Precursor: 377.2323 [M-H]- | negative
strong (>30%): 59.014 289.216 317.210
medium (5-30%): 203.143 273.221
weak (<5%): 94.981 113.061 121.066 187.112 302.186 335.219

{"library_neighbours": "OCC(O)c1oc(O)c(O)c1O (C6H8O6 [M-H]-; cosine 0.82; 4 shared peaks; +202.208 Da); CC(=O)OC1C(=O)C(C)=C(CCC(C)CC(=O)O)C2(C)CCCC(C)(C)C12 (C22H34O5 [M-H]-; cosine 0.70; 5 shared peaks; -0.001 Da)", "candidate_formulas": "C17H35ClN4O3 (-0.5 ppm), C15H31FN6O4 (+1.3 ppm), C20H36F2O2S (-2.2 ppm), C22H34O5 (-2.8 ppm); 13 CHNOPSFCl formulas within 5 ppm", "formula": "C22H34O5", "fragments": "317.210 C20H29O3-, 289.216 C19H29O2-, 59.014 C2H3O2-", "groups": "carboxylic acid, ester, ketone", "smiles": "CC(=O)OCC1=CC(=O)CC2C1(C)CCC(C)C2(C)CCC(C)CC(=O)O", "instrument": "Orbitrap ID-X", "collision_energy": "NCE 45"}
